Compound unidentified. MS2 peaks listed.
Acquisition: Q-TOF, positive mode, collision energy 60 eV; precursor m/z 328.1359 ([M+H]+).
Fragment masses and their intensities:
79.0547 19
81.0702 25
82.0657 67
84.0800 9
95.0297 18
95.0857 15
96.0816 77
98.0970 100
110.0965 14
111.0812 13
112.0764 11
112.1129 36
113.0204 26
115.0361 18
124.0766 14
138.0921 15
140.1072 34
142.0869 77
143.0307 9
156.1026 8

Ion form [M+H]+; neutral M computed as 328.1359 - 1.0073 = 327.1286.
Elemental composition C16H19F2NO4 (+1.3 ppm, RDBE 7), picked from 46 formulas within 10 ppm.
Fragment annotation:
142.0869 C7H12NO2+, loss of C9H8F2O2
140.1072 C8H14NO+, loss of C8H6F2O3
113.0204 C6H3F2+, loss of C10H17NO4
112.1129 C7H14N+, loss of C9H6F2O4
98.0970 C6H12N+, loss of C10H8F2O4
96.0816 C6H10N+, loss of C10H10F2O4
82.0657 C5H8N+, loss of C11H12F2O4
Pieces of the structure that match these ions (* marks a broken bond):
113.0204 *c1ccc(F)cc1F
112.1129 *CC1CCCN(*)CC1
98.0970 *C1CCCN(*)CC1
96.0816 *C1CCCN(*)CC1
These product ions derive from O=C(O)CC1CCCN(C(=O)COc2ccc(F)cc2F)CC1, molecular formula C16H19F2NO4.
Mirror-image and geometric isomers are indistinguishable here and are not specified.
